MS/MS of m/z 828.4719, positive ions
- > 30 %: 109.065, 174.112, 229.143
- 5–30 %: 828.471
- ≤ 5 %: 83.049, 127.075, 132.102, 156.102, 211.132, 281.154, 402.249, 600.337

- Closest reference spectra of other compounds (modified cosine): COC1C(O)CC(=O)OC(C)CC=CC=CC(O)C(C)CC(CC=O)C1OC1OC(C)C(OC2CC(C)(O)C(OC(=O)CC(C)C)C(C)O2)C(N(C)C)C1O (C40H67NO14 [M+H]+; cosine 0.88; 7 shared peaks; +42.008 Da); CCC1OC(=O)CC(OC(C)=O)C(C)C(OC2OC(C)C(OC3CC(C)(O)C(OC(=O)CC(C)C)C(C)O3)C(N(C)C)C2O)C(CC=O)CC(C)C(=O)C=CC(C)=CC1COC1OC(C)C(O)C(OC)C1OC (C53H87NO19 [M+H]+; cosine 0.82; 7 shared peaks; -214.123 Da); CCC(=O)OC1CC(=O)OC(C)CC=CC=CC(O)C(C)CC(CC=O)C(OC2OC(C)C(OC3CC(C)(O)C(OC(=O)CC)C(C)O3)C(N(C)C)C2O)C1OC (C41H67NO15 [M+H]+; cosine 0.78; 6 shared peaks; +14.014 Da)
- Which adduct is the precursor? [M+H]+
- Write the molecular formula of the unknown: C42H69NO15
- Which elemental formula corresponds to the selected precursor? C42H70NO15+
- Key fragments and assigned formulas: 600.337 C30H50NO11+, 229.143 C12H21O4+, 174.112 C8H16NO3+, 109.065 C7H9O+, 83.049 C5H7O+
- RDB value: 9
- Likely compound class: Carbohydrates and carbohydrate conjugates
- List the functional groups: ester, lactone, aldehyde, alcohol, methoxy, tertiary amine
- What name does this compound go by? josamycin
- Translate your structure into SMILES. COC1C(OC(C)=O)CC(=O)OC(C)CC=CC=CC(O)C(C)CC(CC=O)C1OC1OC(C)C(OC2CC(C)(O)C(OC(=O)CC(C)C)C(C)O2)C(N(C)C)C1O
- Instrument: Orbitrap ID-X
- Which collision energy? NCE 20%
